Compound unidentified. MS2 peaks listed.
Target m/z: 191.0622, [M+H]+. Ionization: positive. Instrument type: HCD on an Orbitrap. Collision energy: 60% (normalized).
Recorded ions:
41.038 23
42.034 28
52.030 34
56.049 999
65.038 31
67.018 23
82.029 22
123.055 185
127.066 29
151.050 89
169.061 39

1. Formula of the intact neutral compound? C7H8F2N2O2
2. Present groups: carboxylic acid; pyrazole
3. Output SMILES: Cc1c(C(=O)O)c(C(F)F)nn1C
